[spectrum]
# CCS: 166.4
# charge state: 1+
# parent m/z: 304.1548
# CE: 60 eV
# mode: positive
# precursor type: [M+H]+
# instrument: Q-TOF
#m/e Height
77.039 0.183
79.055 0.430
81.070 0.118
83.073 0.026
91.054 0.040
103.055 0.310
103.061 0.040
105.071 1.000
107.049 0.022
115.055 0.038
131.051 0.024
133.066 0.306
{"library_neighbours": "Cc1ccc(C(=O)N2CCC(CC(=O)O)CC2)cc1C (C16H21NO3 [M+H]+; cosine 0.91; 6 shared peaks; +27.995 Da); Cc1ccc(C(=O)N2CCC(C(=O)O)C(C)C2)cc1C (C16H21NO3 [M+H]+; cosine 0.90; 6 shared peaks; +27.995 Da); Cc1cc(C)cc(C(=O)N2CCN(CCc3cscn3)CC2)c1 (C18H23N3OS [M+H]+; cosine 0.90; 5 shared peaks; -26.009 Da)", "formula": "C17H21NO4", "diagnostic_ions": "91.054 = benzyl/tropylium; 77.039 = phenyl", "groups": "carboxylic acid, amide, benzene ring", "smiles": "O=C(O)C(CNC(=O)C1COc2ccccc2C1)CC1CC1", "name": "2-(cyclopropylmethyl)-3-[(3,4-dihydro-2H-1-benzopyran-3-yl)formamido]propanoic acid"}
